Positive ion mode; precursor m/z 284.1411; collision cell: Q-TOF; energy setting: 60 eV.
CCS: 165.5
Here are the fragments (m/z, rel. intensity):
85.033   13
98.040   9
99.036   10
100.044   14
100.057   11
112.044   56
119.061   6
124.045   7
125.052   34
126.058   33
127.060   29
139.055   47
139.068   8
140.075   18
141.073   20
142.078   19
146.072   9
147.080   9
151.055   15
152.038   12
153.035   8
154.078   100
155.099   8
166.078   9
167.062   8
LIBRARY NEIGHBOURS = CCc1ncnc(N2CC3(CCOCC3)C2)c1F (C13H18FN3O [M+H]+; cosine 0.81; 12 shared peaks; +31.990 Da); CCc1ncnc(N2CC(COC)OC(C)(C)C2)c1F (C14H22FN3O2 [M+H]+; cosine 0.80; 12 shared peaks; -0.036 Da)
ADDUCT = [M+H]+
CANDIDATE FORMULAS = C10H19F2N3O4 (-1.9 ppm), C13H18FN3O3 (+2.1 ppm), C21H17N (-8.0 ppm), C13H21ClF3N (+8.3 ppm); 21 CHNOPSFCl formulas within 10 ppm
FORMULA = C13H18FN3O3
SMILES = CCc1ncnc(N2CC(C)OC(C(=O)OC)C2)c1F
